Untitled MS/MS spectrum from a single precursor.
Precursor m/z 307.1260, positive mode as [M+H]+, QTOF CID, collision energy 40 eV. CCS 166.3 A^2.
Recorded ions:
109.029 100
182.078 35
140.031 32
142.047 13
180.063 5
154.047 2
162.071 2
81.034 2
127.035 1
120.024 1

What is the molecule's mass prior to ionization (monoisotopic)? 306.1180. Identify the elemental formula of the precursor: C16H17F2N2O2+. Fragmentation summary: 182.078 C10H10F2N+; 180.063 C10H8F2N+; 142.047 C7H6F2N+; 140.031 C7H4F2N+; 109.029 C6H5O2+. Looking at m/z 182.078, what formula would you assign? C10H10F2N+. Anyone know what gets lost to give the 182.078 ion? C6H7NO2. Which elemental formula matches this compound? C16H16F2N2O2. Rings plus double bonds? 9. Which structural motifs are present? amide; aniline nitrogen; benzene ring; pyrrolidine; furan; aryl fluoride. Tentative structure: Cc1ccoc1C(=O)NC1CCN(c2ccc(F)cc2F)C1.
